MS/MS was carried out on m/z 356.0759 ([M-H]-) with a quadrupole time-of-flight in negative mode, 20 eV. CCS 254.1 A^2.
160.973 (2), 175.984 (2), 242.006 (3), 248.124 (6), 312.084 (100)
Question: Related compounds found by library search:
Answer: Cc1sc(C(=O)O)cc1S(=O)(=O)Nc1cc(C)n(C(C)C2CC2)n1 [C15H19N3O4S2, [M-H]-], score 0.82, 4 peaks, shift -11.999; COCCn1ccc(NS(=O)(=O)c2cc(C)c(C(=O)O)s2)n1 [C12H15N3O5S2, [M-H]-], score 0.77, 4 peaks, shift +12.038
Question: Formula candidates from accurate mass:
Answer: C17H10F3N5O (-1.6 ppm), C14H19N3O4S2 (+4.1 ppm), C15H12FN7OS (+6.6 ppm), C16H20ClNO4S (+8.5 ppm), C11H18Cl2F5N3 (+9.5 ppm); 104 CHNOPSFCl formulas within 10 ppm
Question: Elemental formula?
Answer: C14H19N3O4S2
Question: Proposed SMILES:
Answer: n1(CCC(C)C)ccc(NS(=O)(=O)c2cc(C)c(C(=O)O)s2)n1
